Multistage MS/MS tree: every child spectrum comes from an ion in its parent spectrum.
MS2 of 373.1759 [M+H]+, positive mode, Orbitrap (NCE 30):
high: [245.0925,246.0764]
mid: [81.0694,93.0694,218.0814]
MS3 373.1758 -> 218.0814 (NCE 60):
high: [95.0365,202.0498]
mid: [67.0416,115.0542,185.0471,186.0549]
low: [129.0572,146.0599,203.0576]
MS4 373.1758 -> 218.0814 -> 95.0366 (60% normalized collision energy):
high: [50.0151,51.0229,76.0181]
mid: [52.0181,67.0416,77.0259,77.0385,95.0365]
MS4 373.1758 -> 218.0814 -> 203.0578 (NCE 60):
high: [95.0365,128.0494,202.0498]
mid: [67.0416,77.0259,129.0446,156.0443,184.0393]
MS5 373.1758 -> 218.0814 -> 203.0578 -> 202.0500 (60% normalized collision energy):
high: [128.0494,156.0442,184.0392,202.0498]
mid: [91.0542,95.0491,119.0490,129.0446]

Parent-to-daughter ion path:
C20H25N2O5+ -(C8H13NO2)-> C12H12NO3+ -(C7H7O2)-> C5H5NO+
C20H25N2O5+ -(C8H13NO2)-> C12H12NO3+ -(CH3)-> C11H9NO3+ -(H)-> C11H8NO3+
{"formula": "C20H24N2O5", "smiles": "COc1cccc(Oc2ccc(C(=O)NC3(CCO)CCOCC3)nc2)c1", "name": "N-[4-(2-hydroxyethyl)oxan-4-yl]-5-(3-methoxyphenoxy)pyridine-2-carboxamide"}
